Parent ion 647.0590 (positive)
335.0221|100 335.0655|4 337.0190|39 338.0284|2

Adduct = [2M+Na]+
Formula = C13H13ClN2O3S
Instrument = Bruker timsTOF Pro 2
Collision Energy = 40 eV
Ccs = 254.7
